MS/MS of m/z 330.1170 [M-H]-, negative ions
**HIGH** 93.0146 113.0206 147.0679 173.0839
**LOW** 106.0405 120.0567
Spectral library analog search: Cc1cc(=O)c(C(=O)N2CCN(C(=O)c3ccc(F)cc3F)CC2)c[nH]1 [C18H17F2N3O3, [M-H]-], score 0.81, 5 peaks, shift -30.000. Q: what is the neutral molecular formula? C16H15F2N5O. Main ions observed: 147.0679 C7H7N4-, 120.0567 C6H6N3-, 113.0206 C6H3F2-, 93.0146 C6H2F-. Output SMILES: Cc1nnc(NCCNC(=O)c2ccc(F)cc2F)c(C#N)c1C. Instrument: Bruker timsTOF Pro 2. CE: 40 eV. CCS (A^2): 176.3.
